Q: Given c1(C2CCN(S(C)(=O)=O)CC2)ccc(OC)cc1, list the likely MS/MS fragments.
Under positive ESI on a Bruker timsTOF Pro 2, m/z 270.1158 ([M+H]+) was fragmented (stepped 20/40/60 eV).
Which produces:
Peak: 270.1171, Intensity: 9
Peak: 191.1308, Intensity: 9
Peak: 162.0590, Intensity: 100
Peak: 147.0813, Intensity: 7
Peak: 108.0120, Intensity: 18
Peak: 84.0817, Intensity: 34
Peak: 83.0735, Intensity: 19
Peak: 82.0660, Intensity: 17
